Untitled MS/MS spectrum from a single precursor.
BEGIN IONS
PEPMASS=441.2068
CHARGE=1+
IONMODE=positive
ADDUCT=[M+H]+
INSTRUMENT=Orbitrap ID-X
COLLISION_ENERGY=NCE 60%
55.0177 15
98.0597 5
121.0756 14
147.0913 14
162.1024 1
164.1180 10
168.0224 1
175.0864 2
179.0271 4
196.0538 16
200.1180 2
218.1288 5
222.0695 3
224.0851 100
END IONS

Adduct [M+H]+ -> M = 441.2068 - 1.0073 = 440.1995 Da
Tolerance 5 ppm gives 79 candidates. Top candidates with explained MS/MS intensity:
C22H28N6O2S +0.2 ppm, 100%
C21H30ClFN4O3 +1.1 ppm, 100%
C20H30FN4O4P +1.5 ppm, 100%
Parsimony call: C22H28N6O2S (+0.2 ppm, RDBE 12) beats C21H30ClFN4O3, which covers the fragments equally but needs more heteroatom kinds.
Formulas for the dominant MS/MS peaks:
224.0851 C10H14N3OS+, loss of C12H15N3O
218.1288 C12H16N3O+, loss of C10H13N3OS
196.0538 C8H10N3OS+, loss of C14H19N3O
179.0271 C8H7N2OS+, loss of C14H22N4O
164.1180 C9H14N3+, loss of C13H15N3O2S
147.0913 C9H11N2+, loss of C13H18N4O2S
121.0756 C7H9N2+, loss of C15H20N4O2S
98.0597 C5H8NO+, loss of C17H21N5OS
55.0177 C3H3O+, loss of C19H26N6OS
Matched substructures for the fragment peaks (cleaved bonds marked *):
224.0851 *n1c(N(CC)CC)nc2ccsc2c1=O
218.1288 *CCC(=O)N1CCN(c2ccccn2)CC1
179.0271 *CCn1c(*)nc2ccsc2c1=O
164.1180 *N1CCN(c2ccccn2)CC1
Record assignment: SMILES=CCN(CC)c1nc2ccsc2c(=O)n1CCC(=O)N1CCN(c2ccccn2)CC1; formula=C22H28N6O2S
